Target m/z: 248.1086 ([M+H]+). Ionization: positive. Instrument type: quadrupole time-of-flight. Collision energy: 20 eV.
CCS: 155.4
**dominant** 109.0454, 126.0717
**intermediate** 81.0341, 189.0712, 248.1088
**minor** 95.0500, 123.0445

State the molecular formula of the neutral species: C14H14FNO2
Compound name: N-[(2-fluorophenyl)methyl]-3-(furan-2-yl)propanamide
Translate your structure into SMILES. O=C(CCc1ccco1)NCc1ccccc1F
